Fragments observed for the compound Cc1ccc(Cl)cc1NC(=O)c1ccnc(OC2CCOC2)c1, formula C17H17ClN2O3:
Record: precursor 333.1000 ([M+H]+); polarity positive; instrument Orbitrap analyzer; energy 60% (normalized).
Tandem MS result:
    263.0583 : 25 C13H12ClN2O2+
    245.0477 : 41 C13H10ClN2O+
    227.0372 : 18 C13H8ClN2+
    210.0789 : 24 C13H10N2O+
    209.0712 : 14 C13H9N2O+
    192.0682 : 42 C13H8N2+
    182.0840 : 12 C12H10N2+
    168.0213 : 17 C8H7ClNO+
    140.0263 : 14 C7H7ClN+
    127.0264 : 15
    122.0238 : 64 C6H4NO2+
    112.0394 : 41
    96.0445 : 66 C5H6NO+
    95.0367 : 78
    94.0289 : 50 C5H4NO+
    78.0339 : 28 C5H4N+
    71.0492 : 100 C4H7O+
    70.0288 : 14
    43.0544 : 26 C3H7+
    41.0387 : 30 C3H5+
